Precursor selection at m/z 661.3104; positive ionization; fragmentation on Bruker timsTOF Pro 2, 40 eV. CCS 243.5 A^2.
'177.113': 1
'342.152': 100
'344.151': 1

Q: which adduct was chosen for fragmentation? [2M+Na]+
Anyone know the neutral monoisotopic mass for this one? 319.1620
Write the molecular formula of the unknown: C13H20F3N5O
What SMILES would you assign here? O=C(NCC(F)(F)F)C(C)N(C)Cc1nnc(C2CC2)n1C
Proper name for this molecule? 2-{[(5-cyclopropyl-4-methyl-4H-1,2,4-triazol-3-yl)methyl](methyl)amino}-N-(2,2,2-trifluoroethyl)propanamide
